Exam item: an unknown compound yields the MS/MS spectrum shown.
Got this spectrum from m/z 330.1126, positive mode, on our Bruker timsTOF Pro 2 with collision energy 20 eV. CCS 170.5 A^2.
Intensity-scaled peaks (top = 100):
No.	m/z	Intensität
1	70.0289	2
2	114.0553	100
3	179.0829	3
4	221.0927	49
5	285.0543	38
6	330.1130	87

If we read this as [M+H]+, the neutral should be 330.1126 - 1.0073 = 329.1053 Da.
Taking C13H19N3O5S from the 62 candidates at 10 ppm (+2.4 ppm error, RDBE 6).
Observed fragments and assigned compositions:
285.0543 C11H13N2O5S+, loss of dimethylamine or ethylamine (C2H7N)
221.0927 C11H13N2O3+, loss of C2H7NO2S
114.0553 C5H8NO2+, loss of C8H12N2O3S
Likely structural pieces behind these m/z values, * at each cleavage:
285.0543 *S(=O)(=O)Nc1cccc(OC(=O)N2CCOCC2)c1
221.0927 *Nc1cccc(OC(=O)N2CCOCC2)c1
114.0553 *C(=O)N1CCOCC1
Result: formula C13H19N3O5S, SMILES CN(C)S(=O)(=O)Nc1cccc(OC(=O)N2CCOCC2)c1
